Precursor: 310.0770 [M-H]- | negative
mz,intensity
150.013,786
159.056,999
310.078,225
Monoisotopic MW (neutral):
311.0841
So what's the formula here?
C15H13N5OS
Q: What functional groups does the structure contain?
benzene ring; thiophene; imidazole; pyrimidine
Q: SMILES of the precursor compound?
CC(Nc1ncnc2sccc12)c1ccc2[nH]c(=O)[nH]c2c1
Structure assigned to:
5-[1-({thieno[2,3-d]pyrimidin-4-yl}amino)ethyl]-2,3-dihydro-1H-1,3-benzodiazol-2-one
MS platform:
Bruker timsTOF Pro 2
Energy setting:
20 eV
CCS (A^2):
181.6
